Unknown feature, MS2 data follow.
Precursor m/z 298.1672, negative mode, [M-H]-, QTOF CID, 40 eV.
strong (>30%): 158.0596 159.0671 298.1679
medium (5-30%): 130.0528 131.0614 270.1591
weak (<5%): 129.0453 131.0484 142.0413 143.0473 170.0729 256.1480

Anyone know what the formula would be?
C16H21N5O
Structural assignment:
O=C(CCC1CCNCC1)Nc1ccc(-c2ncn[nH]2)cc1
